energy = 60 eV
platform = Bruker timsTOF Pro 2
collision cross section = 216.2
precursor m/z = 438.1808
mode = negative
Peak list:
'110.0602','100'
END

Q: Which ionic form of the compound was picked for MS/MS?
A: [M+HCOO]-
Q: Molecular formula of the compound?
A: C20H28ClN3O3
Q: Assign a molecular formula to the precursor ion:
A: C21H29ClN3O5-
Q: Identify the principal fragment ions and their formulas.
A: 110.0602 C6H8NO-
Q: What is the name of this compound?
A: 7-acetyl-N-[2-(4-chlorophenyl)ethyl]-3-oxa-7,10-diazaspiro[5.6]dodecane-10-carboxamide
Q: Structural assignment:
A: CC(=O)N1CCN(C(=O)NCCc2ccc(Cl)cc2)CCC12CCOCC2
